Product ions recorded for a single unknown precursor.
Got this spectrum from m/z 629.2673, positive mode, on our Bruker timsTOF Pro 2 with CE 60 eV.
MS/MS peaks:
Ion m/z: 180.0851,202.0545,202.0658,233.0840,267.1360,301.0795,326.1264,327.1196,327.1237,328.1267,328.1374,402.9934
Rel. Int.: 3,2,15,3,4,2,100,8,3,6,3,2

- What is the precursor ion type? [2M+Na]+
- Anyone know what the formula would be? C16H18FN3O2
- Please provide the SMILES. Cc1ccc(F)cc1NC(=O)CCn1cnc(C)c(C)c1=O
- Proper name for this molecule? 3-(4,5-dimethyl-6-oxo-1,6-dihydropyrimidin-1-yl)-N-(5-fluoro-2-methylphenyl)propanamide
